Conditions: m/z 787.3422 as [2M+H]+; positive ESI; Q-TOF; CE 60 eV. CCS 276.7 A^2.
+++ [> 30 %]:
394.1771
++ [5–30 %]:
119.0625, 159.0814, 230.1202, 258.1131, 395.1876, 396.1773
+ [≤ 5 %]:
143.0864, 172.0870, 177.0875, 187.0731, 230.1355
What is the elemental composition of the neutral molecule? C22H23N3O4
Assign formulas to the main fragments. 230.1202 C14H16NO2+; 159.0814 C11H11O+; 143.0864 C11H11+; 119.0625 C7H7N2+
Give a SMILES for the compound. CCc1ccc2c(CN3CCN(c4ccccc4[N+](=O)[O-])CC3)cc(=O)oc2c1
